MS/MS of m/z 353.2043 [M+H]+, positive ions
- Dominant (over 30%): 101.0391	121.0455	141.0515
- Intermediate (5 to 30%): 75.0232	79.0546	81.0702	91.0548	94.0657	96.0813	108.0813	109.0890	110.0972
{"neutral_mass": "352.1962", "formula": "C19H26F2N2O2", "fragments": "141.0515 C8H7F2+; 110.0972 C7H12N+; 109.0890 C7H11N+; 108.0813 C7H10N+; 101.0391 C8H5+", "smiles": "CN1CCC(C2OCCC2C(=O)NCCc2c(F)cccc2F)CC1", "instrument": "Bruker timsTOF Pro 2", "collision_energy": "60 eV", "ccs": "178.4"}
